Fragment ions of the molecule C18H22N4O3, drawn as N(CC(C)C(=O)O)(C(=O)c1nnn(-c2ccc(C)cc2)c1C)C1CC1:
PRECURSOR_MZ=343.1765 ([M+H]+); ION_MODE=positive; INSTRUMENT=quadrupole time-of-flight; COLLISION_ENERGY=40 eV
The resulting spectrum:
WEAK (below 5%) at m/z 98.0966 [C6H12N+]	103.0547	174.0920	200.0818 [C11H10N3O+].
MEDIUM (5-30%) at m/z 70.0656 [C4H8N+]	91.0547 [C7H7+]	115.0549	117.0706	143.0733.
STRONG (above 30% of base peak) at m/z 132.0813	144.0813	172.0763.
Ion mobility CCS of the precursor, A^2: 183.1
